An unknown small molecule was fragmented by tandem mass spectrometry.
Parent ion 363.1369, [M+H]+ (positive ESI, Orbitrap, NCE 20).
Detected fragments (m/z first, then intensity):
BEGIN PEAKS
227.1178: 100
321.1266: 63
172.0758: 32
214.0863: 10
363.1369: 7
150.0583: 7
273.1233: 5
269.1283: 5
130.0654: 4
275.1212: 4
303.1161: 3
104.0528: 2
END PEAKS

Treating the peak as [M+H]+ leaves a neutral of 363.1369 - 1.0073 = 362.1296 Da.
Of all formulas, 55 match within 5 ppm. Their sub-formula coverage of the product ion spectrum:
C18H22N2O4S -1.1 ppm, 100%
C9H24FN6O4PS -1.4 ppm, 100%
C12H23N6O3PS +1.7 ppm, 100%
C10H24ClFN6O3S -1.9 ppm, 98%
C11H19FN8O3S +3.1 ppm, 100%
Fragment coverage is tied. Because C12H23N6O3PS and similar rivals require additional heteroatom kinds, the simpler C18H22N2O4S is chosen (-1.1 ppm; RDBE 9).
Proposed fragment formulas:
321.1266 C16H21N2O3S+, loss of C2H2O
275.1212 C15H19N2OS+, loss of C3H4O3
273.1233 C15H17N2O3+, loss of C3H6OS
269.1283 C16H17N2O2+, loss of C2H6O2S
227.1178 C14H15N2O+, loss of C4H8O3S
214.0863 C13H12NO2+, loss of C5H11NO2S
172.0758 C11H10NO+, loss of C7H13NO3S
150.0583 C5H12NO2S+, loss of C13H11NO2
130.0654 C9H8N+, loss of C9H15NO4S; indolylmethyl (quinolinium)
Which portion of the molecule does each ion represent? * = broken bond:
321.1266 *c1cn(CCC(=O)NC(CCSC)C(=O)O)c2ccccc12
275.1212 *c1cn(CCC(=O)NC(*)CCSC)c2ccccc12
273.1233 *CCC(NC(=O)CCn1cc(*)c2ccccc21)C(=O)O
269.1283 *CCC(*)NC(=O)CCn1cc(C(C)=O)c2ccccc21
Based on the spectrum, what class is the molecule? Amino acids, peptides, and analogues
Confirmed: C(Cn1cc(C(C)=O)c2ccccc21)C(=O)NC(CCSC)C(=O)O (C18H22N2O4S).
